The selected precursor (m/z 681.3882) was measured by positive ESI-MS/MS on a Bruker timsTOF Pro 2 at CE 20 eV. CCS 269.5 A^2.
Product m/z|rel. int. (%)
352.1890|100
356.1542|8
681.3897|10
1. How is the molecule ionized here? [2M+Na]+
2. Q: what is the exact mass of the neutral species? 329.1991
3. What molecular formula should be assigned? C20H27NO3
4. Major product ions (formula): 352.1890 C20H27NNaO3+
